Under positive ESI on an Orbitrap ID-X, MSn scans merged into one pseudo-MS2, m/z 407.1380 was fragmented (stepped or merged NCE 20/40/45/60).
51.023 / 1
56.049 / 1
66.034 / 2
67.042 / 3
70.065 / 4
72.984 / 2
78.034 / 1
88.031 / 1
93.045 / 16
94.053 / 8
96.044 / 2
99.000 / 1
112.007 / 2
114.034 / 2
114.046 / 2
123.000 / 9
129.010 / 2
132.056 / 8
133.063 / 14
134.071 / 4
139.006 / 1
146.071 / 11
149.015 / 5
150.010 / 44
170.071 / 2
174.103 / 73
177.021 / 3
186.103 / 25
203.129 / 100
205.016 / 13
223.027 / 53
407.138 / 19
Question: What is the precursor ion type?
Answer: [M+H]+
Question: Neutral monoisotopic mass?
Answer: 406.1309
Question: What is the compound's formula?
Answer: C21H19ClN6O
Question: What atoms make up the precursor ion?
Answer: C21H20ClN6O+
Question: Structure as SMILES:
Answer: O=C(c1cc(-c2ccc(Cl)cc2)n[nH]1)N1CCCC(c2nnc3ccccn23)C1
